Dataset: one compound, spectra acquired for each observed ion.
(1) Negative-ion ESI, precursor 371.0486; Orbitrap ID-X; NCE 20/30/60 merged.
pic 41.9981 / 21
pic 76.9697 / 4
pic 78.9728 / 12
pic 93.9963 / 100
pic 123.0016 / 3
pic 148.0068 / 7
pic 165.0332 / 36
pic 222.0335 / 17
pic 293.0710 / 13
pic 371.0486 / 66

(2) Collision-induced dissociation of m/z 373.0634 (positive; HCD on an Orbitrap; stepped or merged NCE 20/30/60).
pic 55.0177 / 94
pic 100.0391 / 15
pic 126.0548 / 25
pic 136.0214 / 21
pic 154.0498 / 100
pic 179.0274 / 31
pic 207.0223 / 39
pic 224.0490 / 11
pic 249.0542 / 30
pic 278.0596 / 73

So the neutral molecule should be 372.0559 from 371.0486 as [M-H]-, 372.0561 from 373.0634 as [M+H]+.
Determine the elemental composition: C13H16N4O5S2
Annotated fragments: from the [M+H]+ precursor, 278.0596 C12H12N3O3S+, 207.0223 C9H7N2O2S+, 179.0274 C8H7N2OS+, 126.0548 C6H8NO2+, 55.0177 C3H3O+
Please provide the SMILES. CS(=O)(=O)NC(=O)CCNC(=O)CCc1nc(-c2ccsc2)no1
